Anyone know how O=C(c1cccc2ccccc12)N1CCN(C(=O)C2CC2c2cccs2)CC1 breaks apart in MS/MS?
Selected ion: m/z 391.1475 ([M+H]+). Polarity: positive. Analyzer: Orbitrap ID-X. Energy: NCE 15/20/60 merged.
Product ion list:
(44.979,0.022)
(107.049,0.030)
(123.026,0.081)
(145.065,0.173)
(151.021,0.068)
(155.049,1.000)
(155.061,0.155)
(161.017,0.024)
(241.134,0.074)
(391.147,0.150)
